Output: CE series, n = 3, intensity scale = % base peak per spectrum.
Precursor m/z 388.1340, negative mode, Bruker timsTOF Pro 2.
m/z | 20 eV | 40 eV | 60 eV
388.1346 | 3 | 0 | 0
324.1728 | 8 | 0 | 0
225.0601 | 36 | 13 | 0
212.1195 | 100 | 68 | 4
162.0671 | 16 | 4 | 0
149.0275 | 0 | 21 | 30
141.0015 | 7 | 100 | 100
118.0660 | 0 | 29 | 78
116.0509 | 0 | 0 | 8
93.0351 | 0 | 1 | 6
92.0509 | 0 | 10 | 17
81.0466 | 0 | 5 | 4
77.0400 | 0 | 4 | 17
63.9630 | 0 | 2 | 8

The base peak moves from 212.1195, C13H14N3-, at the lowest energy to 141.0015, C6H5O2S-, at the highest.
Question: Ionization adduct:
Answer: [M-H]-
Question: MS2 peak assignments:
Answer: 225.0601 C11H13O3S-, 212.1195 C13H14N3-, 162.0671 C8H8N3O-, 149.0275 C5H9O3S-, 141.0015 C6H5O2S-, 118.0660 C8H8N-, 92.0509 C6H6N-, 77.0400 C6H5-
Question: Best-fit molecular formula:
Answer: C19H23N3O4S
Question: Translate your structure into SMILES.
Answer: C1COCCC1(C(=O)NC1CCc2[nH]ncc2C1)S(=O)(=O)c1ccccc1
Question: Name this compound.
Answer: 4-(benzenesulfonyl)-N-(4,5,6,7-tetrahydro-1H-indazol-5-yl)oxane-4-carboxamide
